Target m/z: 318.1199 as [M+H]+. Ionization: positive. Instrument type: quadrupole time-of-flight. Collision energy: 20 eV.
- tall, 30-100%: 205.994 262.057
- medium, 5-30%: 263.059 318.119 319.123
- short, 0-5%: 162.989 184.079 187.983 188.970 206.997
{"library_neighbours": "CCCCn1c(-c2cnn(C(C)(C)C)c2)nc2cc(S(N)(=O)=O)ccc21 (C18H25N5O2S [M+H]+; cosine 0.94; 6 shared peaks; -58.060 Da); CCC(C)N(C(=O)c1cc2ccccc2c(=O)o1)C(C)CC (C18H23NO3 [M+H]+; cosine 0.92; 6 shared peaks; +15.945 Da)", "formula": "C14H23NO3S2", "fragments": "262.057 C10H16NO3S2+, 205.994 C6H8NO3S2+, 187.983 C6H6NO2S2+, 162.989 C5H7O2S2+", "smiles": "CCC(C)N(C(=O)c1cc(S(C)(=O)=O)cs1)C(C)CC"}
